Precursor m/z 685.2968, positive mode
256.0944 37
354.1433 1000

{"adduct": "[2M+Na]+", "formula": "C17H21N3O4", "fragments": "354.1433 C17H21N3NaO4+, 256.0944 C13H15NNaO3+", "smiles": "Cc1noc(CC2(O)CCCN(C(=O)c3ccoc3C3CC3)C2)n1", "instrument": "Bruker timsTOF Pro 2", "collision_energy": "40 eV", "ccs": "246.7"}
